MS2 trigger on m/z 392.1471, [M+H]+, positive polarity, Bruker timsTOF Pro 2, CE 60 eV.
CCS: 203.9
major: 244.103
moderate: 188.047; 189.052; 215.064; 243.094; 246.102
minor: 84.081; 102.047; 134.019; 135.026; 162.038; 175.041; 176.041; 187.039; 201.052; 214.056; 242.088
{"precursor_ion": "C19H26N3O2S2+", "fragments": "244.103 C14H16N2S+, 243.094 C14H15N2S+, 242.088 C14H14N2S+, 215.064 C12H11N2S+, 176.041 C9H8N2S+", "diagnostic_ions": "84.081 = tetrahydropyridinium (piperidine type)", "formula": "C19H25N3O2S2", "smiles": "O=S(=O)(c1ccc(-c2csc(N3CCCCC3)n2)cc1)N1CCCCC1", "name": "1-{4-[4-(piperidine-1-sulfonyl)phenyl]-1,3-thiazol-2-yl}piperidine"}
